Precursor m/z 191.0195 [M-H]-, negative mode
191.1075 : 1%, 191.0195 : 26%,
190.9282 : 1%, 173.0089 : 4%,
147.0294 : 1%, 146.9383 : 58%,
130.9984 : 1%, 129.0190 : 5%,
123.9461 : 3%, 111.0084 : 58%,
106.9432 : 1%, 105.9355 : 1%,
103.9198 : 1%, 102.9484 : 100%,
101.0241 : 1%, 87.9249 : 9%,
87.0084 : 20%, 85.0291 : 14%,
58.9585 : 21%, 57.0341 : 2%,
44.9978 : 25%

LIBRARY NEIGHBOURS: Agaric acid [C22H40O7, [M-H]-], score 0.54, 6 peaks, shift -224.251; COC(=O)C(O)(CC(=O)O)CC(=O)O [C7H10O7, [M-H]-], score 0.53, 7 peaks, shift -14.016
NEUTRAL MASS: 192.0270
FORMULA: C6H8O7
FRAGMENTS: 129.0190 C5H5O4-, 111.0084 C5H3O3-, 87.0084 C3H3O3-, 85.0291 C4H5O2-, 44.9978 CHO2-
NP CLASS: Fatty acids; Fatty Acids and Conjugates; Hydroxy fatty acids
GROUPS: carboxylic acid; alcohol
NAME: citric acid
SMILES: O=C(O)CC(O)(CC(=O)O)C(=O)O
INSTRUMENT: Orbitrap ID-X
COLLISION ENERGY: NCE 15/20/60 merged
